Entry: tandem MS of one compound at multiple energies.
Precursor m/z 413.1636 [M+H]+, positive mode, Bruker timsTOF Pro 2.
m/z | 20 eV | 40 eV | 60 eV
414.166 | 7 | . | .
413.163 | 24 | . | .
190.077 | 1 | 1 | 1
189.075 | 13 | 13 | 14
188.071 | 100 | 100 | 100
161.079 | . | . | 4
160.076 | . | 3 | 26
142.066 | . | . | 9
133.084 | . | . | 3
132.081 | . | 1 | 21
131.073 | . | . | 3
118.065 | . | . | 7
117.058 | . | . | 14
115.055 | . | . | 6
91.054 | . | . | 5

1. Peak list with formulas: 188.071 C11H10NO2+, 160.076 C10H10NO+, 132.081 C9H10N+, 117.058 C8H7N+
2. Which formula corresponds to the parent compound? C23H25ClN2O3
3. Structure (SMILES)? CN1C(=O)CCc2cc(C(=O)NCC3(c4ccccc4Cl)CCOCC3)ccc21
